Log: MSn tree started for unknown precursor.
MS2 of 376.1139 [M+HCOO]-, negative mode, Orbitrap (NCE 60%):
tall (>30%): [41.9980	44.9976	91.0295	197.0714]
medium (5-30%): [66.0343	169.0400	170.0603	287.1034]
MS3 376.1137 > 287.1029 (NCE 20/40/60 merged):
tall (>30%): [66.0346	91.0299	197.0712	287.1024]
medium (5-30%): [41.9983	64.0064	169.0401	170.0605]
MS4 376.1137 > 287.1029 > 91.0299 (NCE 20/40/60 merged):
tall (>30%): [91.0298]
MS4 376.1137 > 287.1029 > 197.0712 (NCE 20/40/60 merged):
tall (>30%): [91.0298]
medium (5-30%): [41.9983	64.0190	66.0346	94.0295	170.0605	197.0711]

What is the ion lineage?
C17H18N3O7- -(C2H3NO3)-> C15H15N2O4- -(C10H12O4)-> C5H3N2-
- Neutral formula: C16H17N3O5
- Class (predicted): Pyrimidine nucleosides / Pyrimidine 2-deoxyribonucleosides
- Enter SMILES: O=C(Nc1ccn(C2CC(O)C(CO)O2)c(=O)n1)c1ccccc1
- Name: N4-Benzoyl-2'-deoxycytidine
